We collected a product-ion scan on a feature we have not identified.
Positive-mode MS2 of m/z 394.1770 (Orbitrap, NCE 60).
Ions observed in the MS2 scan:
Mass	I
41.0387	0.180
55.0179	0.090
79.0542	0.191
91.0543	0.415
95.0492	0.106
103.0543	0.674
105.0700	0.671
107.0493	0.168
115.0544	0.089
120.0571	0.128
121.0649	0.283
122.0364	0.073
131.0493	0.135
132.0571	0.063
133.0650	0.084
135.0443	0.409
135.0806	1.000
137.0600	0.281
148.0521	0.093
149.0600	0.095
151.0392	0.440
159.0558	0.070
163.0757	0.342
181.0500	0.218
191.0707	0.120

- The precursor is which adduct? [M+H]+
- what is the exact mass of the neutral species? 393.1689
- Anyone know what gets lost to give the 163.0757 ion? C12H13N3O2
- Any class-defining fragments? 135.0443 = methylenedioxybenzyl or methoxybenzoyl, 91.0543 = benzyl/tropylium
- Candidate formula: C22H23N3O4
- Which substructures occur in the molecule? amide, methoxy, benzene ring
- Candidate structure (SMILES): C=CCOc1cc(OC)ccc1C(=O)NC(C)c1nc(Cc2ccccc2)no1
